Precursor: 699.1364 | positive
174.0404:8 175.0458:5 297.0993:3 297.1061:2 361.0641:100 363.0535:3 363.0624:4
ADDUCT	[2M+Na]+
FORMULA	C15H15FN2O4S
INSTRUMENT	Bruker timsTOF Pro 2
COLLISION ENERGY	40 eV
CCS	247.1
